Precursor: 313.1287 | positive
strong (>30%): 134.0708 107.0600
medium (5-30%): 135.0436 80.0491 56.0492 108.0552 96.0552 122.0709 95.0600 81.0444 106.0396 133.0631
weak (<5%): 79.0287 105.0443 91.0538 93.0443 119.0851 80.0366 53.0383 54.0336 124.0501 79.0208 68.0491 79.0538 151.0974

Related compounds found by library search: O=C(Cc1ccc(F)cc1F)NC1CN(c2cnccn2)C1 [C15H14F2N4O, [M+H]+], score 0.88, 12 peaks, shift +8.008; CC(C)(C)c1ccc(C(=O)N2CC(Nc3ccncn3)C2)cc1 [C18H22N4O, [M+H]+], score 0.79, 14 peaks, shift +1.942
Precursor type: [M+H]+
Possible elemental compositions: C11H17ClN8O (+0.1 ppm), C11H16F4N4O2 (+1.6 ppm), C13H22F2O4S (+2.4 ppm), C16H16N4O3 (-2.6 ppm), C9H21N4O6P (+5.0 ppm); 22 CHNOPSFCl formulas within 5 ppm
Elemental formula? C16H16N4O3
Annotate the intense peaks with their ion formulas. 135.0436 C8H7O2+; 134.0708 C7H8N3+; 107.0600 C6H7N2+
Annotated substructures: amide; benzene ring; pyrimidine
Deduced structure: O=C(Cc1ccc2c(c1)OCO2)N1CC(Nc2ccncn2)C1
Exam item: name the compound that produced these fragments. 2-(2H-1,3-benzodioxol-5-yl)-1-{3-[(pyrimidin-4-yl)amino]azetidin-1-yl}ethan-1-one
Instrument: Orbitrap ID-X
Which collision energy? NCE 60
